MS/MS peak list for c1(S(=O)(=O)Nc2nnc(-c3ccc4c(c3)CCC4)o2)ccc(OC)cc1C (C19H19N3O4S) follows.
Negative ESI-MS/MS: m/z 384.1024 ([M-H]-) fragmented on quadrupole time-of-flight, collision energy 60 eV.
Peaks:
mz: 63.9646, int: 3;
mz: 106.0429, int: 33;
mz: 121.0659, int: 37;
mz: 122.0365, int: 7;
mz: 146.0488, int: 54;
mz: 185.0277, int: 10;
mz: 210.0105, int: 100;
mz: 225.0339, int: 23
CCS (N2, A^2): 196.5
